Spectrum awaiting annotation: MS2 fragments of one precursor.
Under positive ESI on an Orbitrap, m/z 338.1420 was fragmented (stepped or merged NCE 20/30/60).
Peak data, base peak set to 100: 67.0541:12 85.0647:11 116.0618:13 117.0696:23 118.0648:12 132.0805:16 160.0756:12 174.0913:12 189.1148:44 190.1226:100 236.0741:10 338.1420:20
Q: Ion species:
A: [M+H]+
Q: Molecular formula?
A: C17H23NO4S
Q: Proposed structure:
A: CC(C(=O)N1CCc2ccccc2C1)S(=O)(=O)C1CCOCC1
